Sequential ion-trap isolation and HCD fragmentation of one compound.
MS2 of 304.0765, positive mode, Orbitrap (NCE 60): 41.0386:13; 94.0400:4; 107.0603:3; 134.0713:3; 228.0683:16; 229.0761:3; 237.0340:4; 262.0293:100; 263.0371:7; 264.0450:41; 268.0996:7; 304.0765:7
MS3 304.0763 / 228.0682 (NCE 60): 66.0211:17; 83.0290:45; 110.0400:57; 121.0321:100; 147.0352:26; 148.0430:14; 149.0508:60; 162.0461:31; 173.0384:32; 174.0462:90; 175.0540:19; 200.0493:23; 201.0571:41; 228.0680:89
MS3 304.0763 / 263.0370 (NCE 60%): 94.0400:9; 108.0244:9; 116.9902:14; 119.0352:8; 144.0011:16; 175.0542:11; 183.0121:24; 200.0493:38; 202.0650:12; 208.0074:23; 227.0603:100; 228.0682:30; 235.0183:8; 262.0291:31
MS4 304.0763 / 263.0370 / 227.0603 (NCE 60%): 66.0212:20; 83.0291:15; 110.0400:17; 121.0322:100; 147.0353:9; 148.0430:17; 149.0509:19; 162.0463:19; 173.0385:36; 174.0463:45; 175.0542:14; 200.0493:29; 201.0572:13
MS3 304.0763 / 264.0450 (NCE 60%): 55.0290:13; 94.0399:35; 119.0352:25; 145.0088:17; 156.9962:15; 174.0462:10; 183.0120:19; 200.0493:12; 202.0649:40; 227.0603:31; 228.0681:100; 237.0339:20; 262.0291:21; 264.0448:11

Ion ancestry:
C14H12ClFN5+, minus C3H5Cl gives C11H7FN5+
C14H12ClFN5+, minus C3H5 gives C11H7ClFN5+, minus ClH gives C11H6FN5+
C14H12ClFN5+, minus C3H4 gives C11H8ClFN5+
Adduct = [M+H]+
Formula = C14H11ClFN5
Name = N-(3-chloro-4-fluorophenyl)-9-cyclopropyl-9H-purin-6-amine
Smiles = Fc1ccc(Nc2ncnc3c2ncn3C2CC2)cc1Cl
